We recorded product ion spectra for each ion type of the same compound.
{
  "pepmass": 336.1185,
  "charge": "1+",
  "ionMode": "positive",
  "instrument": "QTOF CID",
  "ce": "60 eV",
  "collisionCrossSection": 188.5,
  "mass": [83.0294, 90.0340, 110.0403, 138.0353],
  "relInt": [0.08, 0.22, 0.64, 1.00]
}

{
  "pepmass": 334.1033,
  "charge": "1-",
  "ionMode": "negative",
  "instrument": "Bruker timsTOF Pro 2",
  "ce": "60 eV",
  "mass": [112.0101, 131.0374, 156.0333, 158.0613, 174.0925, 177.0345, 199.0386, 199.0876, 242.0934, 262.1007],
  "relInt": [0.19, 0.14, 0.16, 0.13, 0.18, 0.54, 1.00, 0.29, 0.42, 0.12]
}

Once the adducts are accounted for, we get 335.1112 from 336.1185 as [M+H]+; 335.1106 from 334.1033 as [M-H]-.
Formula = C16H18FN3O2S
Fragments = from the [M+H]+ precursor, 138.0353 C7H5FNO+, 110.0403 C6H5FN+, 90.0340 C6H4N+
Smiles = Cc1csc(NC(=O)c2ccc(NC(=O)CC(C)C)c(F)c2)n1
